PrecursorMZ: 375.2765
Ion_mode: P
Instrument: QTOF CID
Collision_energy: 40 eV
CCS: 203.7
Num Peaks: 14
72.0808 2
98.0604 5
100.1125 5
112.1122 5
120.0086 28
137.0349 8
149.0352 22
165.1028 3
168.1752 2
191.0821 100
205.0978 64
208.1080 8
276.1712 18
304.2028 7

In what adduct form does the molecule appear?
[M+H]+
Formula:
C21H34N4O2
Substructures:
amide, tertiary amine, piperidine, pyrrolidine
Predicted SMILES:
C1CN(C(CNC(=O)c2c[nH]c(C(=O)N3CCCC3)c2)C(C)C)CCC1C
